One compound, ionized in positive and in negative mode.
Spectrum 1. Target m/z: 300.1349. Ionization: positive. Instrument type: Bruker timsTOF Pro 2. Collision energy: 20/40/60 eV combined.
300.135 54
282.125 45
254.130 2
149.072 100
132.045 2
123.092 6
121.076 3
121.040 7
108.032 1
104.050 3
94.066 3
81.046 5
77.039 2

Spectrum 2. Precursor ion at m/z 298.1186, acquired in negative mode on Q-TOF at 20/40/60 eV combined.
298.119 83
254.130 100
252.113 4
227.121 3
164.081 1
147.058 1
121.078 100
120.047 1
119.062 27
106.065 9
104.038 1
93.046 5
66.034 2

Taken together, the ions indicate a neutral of 299.1276 from 300.1349 as [M+H]+; 299.1259 from 298.1186 as [M-H]-.
Predicted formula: C16H17N3O3
What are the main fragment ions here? from the [M-H]- precursor, 254.130 C15H16N3O-; 121.078 C7H9N2-; 119.062 C7H7N2-; 106.065 C7H8N-; 93.046 C5H5N2-
Proposed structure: Cc1ccc(NC(=O)c2cnn3c2CCCC3)cc1C(=O)O
Identify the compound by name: 2-methyl-5-{4H,5H,6H,7H-pyrazolo[1,5-a]pyridine-3-amido}benzoic acid
